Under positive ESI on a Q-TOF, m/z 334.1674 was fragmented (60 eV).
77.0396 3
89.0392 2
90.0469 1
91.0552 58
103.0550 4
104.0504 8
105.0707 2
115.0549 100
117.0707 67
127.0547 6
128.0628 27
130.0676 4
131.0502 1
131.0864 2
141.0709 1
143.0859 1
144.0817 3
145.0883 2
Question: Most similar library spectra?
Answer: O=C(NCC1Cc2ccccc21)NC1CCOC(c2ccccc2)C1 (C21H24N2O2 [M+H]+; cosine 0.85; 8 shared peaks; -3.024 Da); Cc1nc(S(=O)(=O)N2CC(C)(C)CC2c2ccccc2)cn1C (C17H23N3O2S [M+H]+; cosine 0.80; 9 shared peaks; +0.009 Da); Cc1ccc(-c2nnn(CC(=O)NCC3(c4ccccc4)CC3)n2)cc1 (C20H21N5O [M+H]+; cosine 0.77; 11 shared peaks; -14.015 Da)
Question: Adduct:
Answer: [M+H]+
Question: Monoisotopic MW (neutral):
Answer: 333.1590
Question: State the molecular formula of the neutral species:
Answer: C19H19N5O
Question: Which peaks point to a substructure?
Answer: 91.0552 = benzyl/tropylium, 77.0396 = phenyl
Question: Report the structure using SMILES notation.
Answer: CC(C(=O)NCC1Cc2ccccc21)n1nnc(-c2ccccc2)n1
